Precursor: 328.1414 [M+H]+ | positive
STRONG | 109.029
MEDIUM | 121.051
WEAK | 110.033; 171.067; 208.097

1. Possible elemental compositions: C16H17N5O3 (+3.0 ppm), C16H25NO2S2 (+4.4 ppm), C10H18N9O2P (+6.2 ppm), C21H17N3O (-9.3 ppm); 40 CHNOPSFCl formulas within 10 ppm
2. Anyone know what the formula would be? C16H17N5O3
3. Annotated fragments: 121.051 C5H5N4+; 109.029 C6H5O2+
4. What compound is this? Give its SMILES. COC1CC(c2nnc3cnccn23)N(C(=O)c2ccc(C)o2)C1
5. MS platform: Bruker timsTOF Pro 2
6. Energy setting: 40 eV
7. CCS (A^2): 255.5
